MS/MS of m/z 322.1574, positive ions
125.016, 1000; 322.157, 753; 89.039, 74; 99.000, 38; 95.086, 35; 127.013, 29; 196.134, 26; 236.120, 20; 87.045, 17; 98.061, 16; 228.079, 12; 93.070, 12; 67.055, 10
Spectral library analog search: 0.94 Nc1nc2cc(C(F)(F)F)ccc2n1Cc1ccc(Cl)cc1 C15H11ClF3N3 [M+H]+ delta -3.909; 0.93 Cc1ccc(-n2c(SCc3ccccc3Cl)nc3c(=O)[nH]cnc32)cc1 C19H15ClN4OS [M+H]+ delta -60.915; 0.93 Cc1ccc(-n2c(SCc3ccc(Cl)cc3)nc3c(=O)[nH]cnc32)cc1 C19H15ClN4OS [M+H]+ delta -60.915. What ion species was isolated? [M+H]+. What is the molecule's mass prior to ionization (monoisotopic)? 321.1496. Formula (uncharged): C18H24ClNO2. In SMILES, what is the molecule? O=C(O)CCCN(Cc1ccccc1Cl)CC1CC2CC2C1. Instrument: Bruker timsTOF Pro 2. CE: stepped 20/40/60 eV. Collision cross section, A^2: 173.7.
